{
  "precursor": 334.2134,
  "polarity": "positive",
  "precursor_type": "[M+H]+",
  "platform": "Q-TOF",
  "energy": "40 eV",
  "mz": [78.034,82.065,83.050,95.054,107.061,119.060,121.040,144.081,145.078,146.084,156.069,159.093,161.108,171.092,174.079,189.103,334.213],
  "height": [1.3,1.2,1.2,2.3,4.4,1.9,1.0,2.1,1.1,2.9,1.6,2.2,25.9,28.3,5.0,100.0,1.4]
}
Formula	C18H27N3O3
Smiles	CCOC1CC(O)(CNC(=O)C2CN(c3ccccn3)CC2C)C1
Name	(3S,4S)-N-[(3-ethoxy-1-hydroxycyclobutyl)methyl]-4-methyl-1-(pyridin-2-yl)pyrrolidine-3-carboxamide
